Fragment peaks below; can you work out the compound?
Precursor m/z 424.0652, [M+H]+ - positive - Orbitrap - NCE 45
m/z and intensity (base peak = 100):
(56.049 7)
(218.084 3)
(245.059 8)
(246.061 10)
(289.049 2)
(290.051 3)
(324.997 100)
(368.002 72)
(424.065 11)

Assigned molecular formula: C21H18BrN3O2
Notes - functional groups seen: benzene ring, pyridine, pyrimidine, aryl bromide
Inferred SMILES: CCCCn1c(=O)nc2n(-c3cccc(Br)c3)c3ccccc3cc-2c1=O
